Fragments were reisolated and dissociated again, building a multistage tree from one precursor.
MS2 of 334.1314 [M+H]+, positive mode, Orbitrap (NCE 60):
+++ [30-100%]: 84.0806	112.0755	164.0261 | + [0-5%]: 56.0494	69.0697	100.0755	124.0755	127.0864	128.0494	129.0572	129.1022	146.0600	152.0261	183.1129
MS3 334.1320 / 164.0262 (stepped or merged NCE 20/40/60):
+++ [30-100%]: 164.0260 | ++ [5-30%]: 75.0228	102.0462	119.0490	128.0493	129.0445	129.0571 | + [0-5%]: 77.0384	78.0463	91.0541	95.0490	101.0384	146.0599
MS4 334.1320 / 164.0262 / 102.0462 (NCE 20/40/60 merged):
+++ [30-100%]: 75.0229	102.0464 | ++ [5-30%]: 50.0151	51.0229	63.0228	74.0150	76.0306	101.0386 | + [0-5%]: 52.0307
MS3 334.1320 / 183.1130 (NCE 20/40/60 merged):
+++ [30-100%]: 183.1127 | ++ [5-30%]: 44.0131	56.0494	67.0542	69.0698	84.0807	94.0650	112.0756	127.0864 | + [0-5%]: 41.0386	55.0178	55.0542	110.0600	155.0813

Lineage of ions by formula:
C17H21ClN3O2+, minus C8H14N2O2 gives C9H7ClN+
C17H21ClN3O2+, minus C8H6ClN gives C9H15N2O2+
- What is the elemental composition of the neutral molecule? C17H20ClN3O2
- Structural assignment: C(=O)(CCn1ccc2cc(Cl)ccc21)N1CCCC(C(N)=O)C1
